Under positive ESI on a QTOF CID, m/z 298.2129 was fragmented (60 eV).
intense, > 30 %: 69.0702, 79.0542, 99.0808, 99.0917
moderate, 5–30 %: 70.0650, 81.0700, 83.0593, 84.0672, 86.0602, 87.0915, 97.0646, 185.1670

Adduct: [M+H]+
Neutral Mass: 297.2052
Formula: C15H27N3O3
Groups: amide, tertiary amine, piperazine
Smiles: CC(=O)NC(C)C(=O)N1CCN(CC2CCOCC2)CC1
Name: N-(1-{4-[(oxan-4-yl)methyl]piperazin-1-yl}-1-oxopropan-2-yl)acetamide
